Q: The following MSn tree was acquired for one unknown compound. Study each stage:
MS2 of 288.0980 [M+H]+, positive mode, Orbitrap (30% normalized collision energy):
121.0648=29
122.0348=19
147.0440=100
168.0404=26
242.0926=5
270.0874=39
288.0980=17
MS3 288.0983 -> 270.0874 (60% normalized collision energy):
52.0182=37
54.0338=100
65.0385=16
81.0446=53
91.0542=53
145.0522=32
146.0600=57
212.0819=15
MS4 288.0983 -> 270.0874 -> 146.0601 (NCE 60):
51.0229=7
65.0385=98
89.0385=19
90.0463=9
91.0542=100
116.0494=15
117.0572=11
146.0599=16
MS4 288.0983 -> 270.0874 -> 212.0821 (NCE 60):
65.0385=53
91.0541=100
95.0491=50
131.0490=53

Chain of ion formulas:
C14H14N3O4+ -(H2O)-> C14H12N3O3+ -(C5H4N2O2)-> C9H8NO+
C14H14N3O4+ -(H2O)-> C14H12N3O3+ -(C2H2O2)-> C12H10N3O+
1. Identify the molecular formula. C14H13N3O4
2. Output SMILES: O=C(O)Cn1ccc(NC(=O)c2ccc3c(c2)CCO3)n1
